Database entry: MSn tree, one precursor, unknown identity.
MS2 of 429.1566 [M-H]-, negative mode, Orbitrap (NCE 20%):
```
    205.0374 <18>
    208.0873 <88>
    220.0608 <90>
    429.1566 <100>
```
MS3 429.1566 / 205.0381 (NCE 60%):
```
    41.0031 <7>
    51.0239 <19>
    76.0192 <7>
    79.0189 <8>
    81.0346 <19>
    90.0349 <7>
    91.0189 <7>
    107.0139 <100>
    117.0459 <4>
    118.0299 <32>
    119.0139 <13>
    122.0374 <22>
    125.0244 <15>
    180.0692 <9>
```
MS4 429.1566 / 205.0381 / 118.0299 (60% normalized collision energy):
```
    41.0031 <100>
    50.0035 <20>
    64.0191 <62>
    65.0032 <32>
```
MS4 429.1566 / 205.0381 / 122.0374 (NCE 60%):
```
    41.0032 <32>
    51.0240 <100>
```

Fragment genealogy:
C24H21N4O4-, minus C14H14N3 gives C10H7NO4-, minus C3H3O3 gives C7H4NO-
C24H21N4O4-, minus C14H14N3 gives C10H7NO4-, minus C3HNO2 gives C7H6O2-
1. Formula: C24H22N4O4
2. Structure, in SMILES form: O(C)c1ccc(C(=O)NCC(=O)Nc2ccc(-n3cnc4ccccc43)cc2)cc1OC
